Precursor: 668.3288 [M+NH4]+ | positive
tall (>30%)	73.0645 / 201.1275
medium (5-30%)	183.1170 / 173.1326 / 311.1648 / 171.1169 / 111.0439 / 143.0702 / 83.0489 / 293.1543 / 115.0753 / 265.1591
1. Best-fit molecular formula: C33H46O13
2. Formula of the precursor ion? C33H50NO13+
3. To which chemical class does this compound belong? Carboxylic acids and derivatives / Pentacarboxylic acids and derivatives
4. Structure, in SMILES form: CCC(C)(OC(C)=O)C(=O)OC1C(OC(C)=O)CC2C(C)(C3CC4C=COC4O3)C(C)CC(OC(C)=O)C2(COC(C)=O)C12CO2
5. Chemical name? Clerodendrin b acetate
6. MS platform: Orbitrap ID-X
7. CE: NCE 30%
